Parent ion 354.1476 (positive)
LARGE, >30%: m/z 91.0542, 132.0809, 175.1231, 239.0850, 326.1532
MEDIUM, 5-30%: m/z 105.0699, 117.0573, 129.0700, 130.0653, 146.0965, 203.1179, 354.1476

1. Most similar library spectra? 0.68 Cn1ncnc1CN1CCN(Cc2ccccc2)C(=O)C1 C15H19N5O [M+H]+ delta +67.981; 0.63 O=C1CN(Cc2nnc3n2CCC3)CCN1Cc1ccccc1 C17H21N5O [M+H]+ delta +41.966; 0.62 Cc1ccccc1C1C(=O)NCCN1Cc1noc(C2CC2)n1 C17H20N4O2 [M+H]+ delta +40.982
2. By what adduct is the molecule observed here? [M+H]+
3. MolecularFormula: C16H23N3O4S
4. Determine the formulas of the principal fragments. 326.1532 C15H24N3O3S+; 239.0850 C11H15N2O2S+; 91.0542 C7H7+
5. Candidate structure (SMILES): O=C1NCCCN(S(=O)(=O)N2CCOCC2)C1Cc1ccccc1
6. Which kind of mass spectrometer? Orbitrap ID-X, MSn scans merged into one pseudo-MS2
7. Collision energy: NCE 15/20/40/60 merged
